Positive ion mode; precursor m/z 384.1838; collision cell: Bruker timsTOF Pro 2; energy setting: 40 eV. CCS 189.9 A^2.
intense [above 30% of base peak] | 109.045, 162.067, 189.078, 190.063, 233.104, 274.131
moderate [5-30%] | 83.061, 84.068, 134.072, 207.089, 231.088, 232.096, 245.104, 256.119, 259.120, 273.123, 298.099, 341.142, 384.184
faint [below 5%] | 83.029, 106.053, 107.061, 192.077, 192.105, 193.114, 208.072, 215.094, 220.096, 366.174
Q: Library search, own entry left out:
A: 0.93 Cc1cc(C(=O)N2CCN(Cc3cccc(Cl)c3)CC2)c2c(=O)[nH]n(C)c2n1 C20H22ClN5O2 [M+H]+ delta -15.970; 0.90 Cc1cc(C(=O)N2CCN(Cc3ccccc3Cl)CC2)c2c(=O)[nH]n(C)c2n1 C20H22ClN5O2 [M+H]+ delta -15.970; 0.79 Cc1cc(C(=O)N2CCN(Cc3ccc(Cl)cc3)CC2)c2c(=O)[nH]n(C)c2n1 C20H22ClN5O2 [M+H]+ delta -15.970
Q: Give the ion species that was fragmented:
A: [M+H]+
Q: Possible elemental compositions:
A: C15H25F4N5S (-0.4 ppm), C20H22FN5O2 (+2.0 ppm), C16H27F2NO7 (+2.5 ppm), C23H29NS2 (+6.2 ppm); 63 CHNOPSFCl formulas within 10 ppm
Q: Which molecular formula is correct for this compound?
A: C20H22FN5O2
Q: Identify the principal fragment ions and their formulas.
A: 274.131 C13H16N5O2+, 259.120 C13H15N4O2+, 233.104 C11H13N4O2+, 231.088 C11H11N4O2+, 207.089 C9H11N4O2+, 190.063 C9H8N3O2+, 109.045 C7H6F+, 84.068 C4H8N2+
Q: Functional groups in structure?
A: amide; tertiary amine; benzene ring; pyridine; piperazine; pyrazole; aryl fluoride
Q: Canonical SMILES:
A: Cc1cc(C(=O)N2CCN(Cc3cccc(F)c3)CC2)c2c(=O)[nH]n(C)c2n1
Q: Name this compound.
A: 4-{4-[(3-fluorophenyl)methyl]piperazine-1-carbonyl}-1,6-dimethyl-1H,2H,3H-pyrazolo[3,4-b]pyridin-3-one
